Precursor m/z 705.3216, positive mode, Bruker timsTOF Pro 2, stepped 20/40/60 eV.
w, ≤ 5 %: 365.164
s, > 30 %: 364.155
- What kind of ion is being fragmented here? [2M+Na]+
- Chemical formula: C18H20FN5O
